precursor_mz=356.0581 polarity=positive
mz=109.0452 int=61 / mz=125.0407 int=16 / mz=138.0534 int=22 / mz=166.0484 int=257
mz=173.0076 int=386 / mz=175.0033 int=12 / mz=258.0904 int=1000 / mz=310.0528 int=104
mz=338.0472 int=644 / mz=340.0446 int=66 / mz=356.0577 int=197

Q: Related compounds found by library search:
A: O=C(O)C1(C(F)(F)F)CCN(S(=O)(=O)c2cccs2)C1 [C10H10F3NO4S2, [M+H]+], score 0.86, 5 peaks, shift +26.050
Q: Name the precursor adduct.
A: [M+H]+
Q: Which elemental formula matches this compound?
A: C13H13F4NO4S
Q: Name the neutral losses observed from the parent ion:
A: H2O (water) to 338.0472, CH2O2 (formic acid (or H2O + CO)) to 310.0528
Q: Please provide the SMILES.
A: Cc1cccc(S(=O)(=O)N2CC(C(=O)O)C(C(F)(F)F)C2)c1F
Q: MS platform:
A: Bruker timsTOF Pro 2
Q: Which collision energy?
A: 20 eV
Q: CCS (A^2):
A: 163.1
